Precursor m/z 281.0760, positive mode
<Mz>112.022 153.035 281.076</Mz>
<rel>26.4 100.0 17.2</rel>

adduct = [M+H]+
formula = C13H13FN2O2S
name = 3-fluoro-4-methoxy-N-[(2-methyl-1,3-thiazol-4-yl)methyl]benzamide
smiles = COc1ccc(C(=O)NCc2csc(C)n2)cc1F
instrument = Bruker timsTOF Pro 2
collision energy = 20 eV
ccs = 163.6
